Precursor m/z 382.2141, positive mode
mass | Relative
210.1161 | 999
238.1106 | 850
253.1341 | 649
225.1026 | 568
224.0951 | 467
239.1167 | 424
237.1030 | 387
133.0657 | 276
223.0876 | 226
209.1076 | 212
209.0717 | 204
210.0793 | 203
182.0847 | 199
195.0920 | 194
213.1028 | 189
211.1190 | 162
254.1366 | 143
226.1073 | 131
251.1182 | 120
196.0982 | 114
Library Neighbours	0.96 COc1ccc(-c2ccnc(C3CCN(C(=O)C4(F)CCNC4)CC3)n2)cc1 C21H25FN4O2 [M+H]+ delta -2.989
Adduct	[M+H]+
Formula	C22H27N3O3
Rdbe	11
Smiles	O(C)c1ccc(-c2ccnc(C3CCN(C(=O)C(OC)C4CC4)CC3)n2)cc1
Instrument	Bruker timsTOF Pro 2
Collision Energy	60 eV
Ccs	194.6
